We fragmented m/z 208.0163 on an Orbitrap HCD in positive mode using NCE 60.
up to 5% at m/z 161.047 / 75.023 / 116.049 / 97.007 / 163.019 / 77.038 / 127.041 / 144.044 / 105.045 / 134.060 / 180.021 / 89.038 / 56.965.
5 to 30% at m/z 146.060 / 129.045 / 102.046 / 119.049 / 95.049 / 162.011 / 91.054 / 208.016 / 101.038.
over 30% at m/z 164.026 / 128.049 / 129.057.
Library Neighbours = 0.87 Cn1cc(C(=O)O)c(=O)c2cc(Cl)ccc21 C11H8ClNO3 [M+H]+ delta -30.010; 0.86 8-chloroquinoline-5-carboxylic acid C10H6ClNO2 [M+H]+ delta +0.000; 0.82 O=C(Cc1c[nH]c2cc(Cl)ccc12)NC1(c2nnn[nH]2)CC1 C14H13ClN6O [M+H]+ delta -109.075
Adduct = [M+H]+
Neutral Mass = 207.0087
Formula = C10H6ClNO2
Diagnostic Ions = 77.038 = phenyl
Groups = carboxylic acid; benzene ring; pyridine; aryl chloride
Smiles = O=C(O)c1ccc2ncccc2c1Cl
